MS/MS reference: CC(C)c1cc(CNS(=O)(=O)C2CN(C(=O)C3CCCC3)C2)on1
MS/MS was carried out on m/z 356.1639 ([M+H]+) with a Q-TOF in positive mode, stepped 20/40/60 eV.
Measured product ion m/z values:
>30%: m/z 260.107 [C10H18N3O3S+]	356.164 [C16H26N3O4S+]
5-30%: m/z 69.070 [C5H9+]	141.103 [C7H13N2O+]	153.103	124.076 [C7H10NO+]	97.065 [C6H9O+]	262.104	167.118
<5%: m/z 112.076 [C6H10NO+]	196.145	179.118
CCS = 182.0
